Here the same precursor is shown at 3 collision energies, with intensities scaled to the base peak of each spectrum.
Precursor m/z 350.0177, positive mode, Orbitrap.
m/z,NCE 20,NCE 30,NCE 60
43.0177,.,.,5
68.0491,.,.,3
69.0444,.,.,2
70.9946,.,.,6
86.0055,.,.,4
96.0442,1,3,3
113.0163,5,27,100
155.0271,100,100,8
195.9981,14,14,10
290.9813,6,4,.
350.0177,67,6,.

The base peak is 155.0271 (C6H7N2OS+) when the collision energy is low and 113.0163 (C4H5N2S+) when it is high.
adduct: [M+H]+
fragments: 195.9981 C9H7ClNS+; 155.0271 C6H7N2OS+; 113.0163 C4H5N2S+
formula: C15H12ClN3OS2
smiles: CC(=O)Nc1nc(CSc2ccnc3cc(Cl)ccc23)cs1
name: N-(4-{[(7-chloroquinolin-4-yl)sulfanyl]methyl}-1,3-thiazol-2-yl)acetamide
